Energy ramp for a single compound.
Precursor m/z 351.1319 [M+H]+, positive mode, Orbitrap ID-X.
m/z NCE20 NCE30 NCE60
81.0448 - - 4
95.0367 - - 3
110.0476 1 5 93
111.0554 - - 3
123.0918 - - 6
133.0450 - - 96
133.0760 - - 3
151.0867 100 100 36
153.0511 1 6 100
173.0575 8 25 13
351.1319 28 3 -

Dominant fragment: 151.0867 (C8H11N2O+) at low energy, 153.0511 (C9H7F2+) at high energy.
{"fragments": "173.0575 C9H8F3+; 153.0511 C9H7F2+; 151.0867 C8H11N2O+; 133.0450 C9H6F+; 110.0476 C5H6N2O+", "formula": "C18H17F3N2O2", "smiles": "CC1CN(C(=O)C(C)c2ccccc2C(F)(F)F)c2cccnc2O1"}
